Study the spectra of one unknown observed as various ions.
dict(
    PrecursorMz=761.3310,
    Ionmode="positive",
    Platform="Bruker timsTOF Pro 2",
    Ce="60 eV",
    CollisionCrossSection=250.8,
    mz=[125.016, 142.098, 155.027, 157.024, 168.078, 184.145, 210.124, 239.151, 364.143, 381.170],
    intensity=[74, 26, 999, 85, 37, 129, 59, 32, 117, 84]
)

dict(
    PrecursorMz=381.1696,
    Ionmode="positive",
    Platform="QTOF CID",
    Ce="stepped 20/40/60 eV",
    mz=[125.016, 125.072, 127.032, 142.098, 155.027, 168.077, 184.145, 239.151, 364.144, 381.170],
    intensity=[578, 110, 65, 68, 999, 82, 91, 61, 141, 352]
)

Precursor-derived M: 380.1619 from 761.3310 as [2M+H]+; 380.1623 from 381.1696 as [M+H]+.
Formula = C18H25ClN4O3
Fragments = from the [M+H]+ precursor, 364.144 C18H23ClN3O3+; 184.145 C9H18N3O+; 155.027 C8H8ClO+; 125.072 C6H9N2O+; 125.016 C7H6Cl+
Smiles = C1(=O)NC2CN(C(=O)NCc3cc(Cl)ccc3OC)CCC2N1C(C)C
